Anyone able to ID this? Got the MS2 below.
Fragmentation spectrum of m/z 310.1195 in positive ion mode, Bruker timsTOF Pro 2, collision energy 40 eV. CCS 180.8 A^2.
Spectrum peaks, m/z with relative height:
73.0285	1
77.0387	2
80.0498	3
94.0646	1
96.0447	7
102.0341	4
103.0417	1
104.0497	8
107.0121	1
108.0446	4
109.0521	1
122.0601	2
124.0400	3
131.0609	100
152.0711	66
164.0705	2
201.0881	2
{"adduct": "[M+H]+", "formula": "C17H15N3O3", "smiles": "N#Cc1cccc(NCC(=O)Nc2ccc3c(c2)OCCO3)c1", "name": "2-[(3-cyanophenyl)amino]-N-(2,3-dihydro-1,4-benzodioxin-6-yl)acetamide"}
